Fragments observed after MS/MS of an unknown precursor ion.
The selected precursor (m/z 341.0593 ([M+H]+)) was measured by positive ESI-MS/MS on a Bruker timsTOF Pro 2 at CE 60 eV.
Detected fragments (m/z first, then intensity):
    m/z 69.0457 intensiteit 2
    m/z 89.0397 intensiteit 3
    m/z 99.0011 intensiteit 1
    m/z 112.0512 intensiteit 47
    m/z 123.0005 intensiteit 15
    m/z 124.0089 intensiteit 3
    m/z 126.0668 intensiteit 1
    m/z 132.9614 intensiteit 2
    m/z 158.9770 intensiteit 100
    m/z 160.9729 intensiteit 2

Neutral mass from [M+H]+: 341.0593 - 1.0073 = 340.0520 Da.
Only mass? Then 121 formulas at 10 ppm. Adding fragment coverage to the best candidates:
C12H15F3N2O2S2 -2.0 ppm, 100%
C11H18Cl2N4O2S -2.1 ppm, 100%
C9H16N4O6S2 +2.6 ppm, 100%
C9H12Cl2F2N8 -2.9 ppm, 100%
C14H14Cl2N4O2 +7.8 ppm, 99%
Spectrum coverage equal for C14H14Cl2N4O2 and C9H16N4O6S2. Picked C14H14Cl2N4O2, +7.8 ppm, RDBE 9.
Subformula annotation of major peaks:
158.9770 C7H5Cl2+, loss of C7H10N4O2
124.0089 C7H5Cl+, loss of C7H10ClN4O2
123.0005 C7H4Cl+, loss of C7H11ClN4O2
112.0512 C4H6N3O+, loss of C10H9Cl2NO
89.0397 C7H5+, loss of C7H10Cl2N4O2
Explained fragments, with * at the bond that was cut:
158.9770 *Cc1ccc(Cl)c(Cl)c1
Hence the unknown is Cn1nc2n(c1=O)CCN(C(=O)Cc1ccc(Cl)c(Cl)c1)C2, corresponding to C14H14Cl2N4O2.
